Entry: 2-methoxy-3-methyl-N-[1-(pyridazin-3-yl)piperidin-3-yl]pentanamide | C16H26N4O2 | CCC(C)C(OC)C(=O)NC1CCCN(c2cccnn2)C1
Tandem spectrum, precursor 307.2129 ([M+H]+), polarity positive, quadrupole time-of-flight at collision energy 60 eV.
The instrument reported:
mz: 134.0717 108.0562 162.1029 120.0563 81.0454 107.0609 96.0567 133.0637 94.0531 80.0501 93.0453 79.0297 117.0450 132.0580 84.0816 82.0658
Height: 100 85 63 58 28 26 14 11 10 8 7 6 6 5 5 5
ann: [C7H8N3+] [C5H6N3+] [C9H12N3+] [C6H6N3+] [C4H5N2+] [C6H7N2+] [C4H6N3+] - - [C5H6N+] [C5H5N2+] [C4H3N2+] [C7H5N2+] - [C5H10N+] [C5H8N+]
